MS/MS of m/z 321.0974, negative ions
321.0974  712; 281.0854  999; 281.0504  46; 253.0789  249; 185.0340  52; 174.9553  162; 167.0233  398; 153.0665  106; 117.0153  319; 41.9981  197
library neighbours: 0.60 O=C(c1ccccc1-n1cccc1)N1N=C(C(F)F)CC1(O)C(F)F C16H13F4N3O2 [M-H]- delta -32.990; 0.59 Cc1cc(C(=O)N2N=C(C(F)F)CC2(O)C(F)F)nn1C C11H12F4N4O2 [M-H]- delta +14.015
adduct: [M-H]-
formula: C12H14F4N4O2
precursor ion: C12H13F4N4O2-
fragments: 281.0854 C12H11F2N4O2-, 185.0340 C5H5F4N2O-, 167.0233 C5H3F4N2-, 41.9981 CNO-
groups: amide, alcohol, pyrazole
smiles: c1(C)cc(C)n(CC(=O)N2N=C(C(F)F)CC2(O)C(F)F)n1
instrument: Orbitrap ID-X
collision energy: NCE 20%
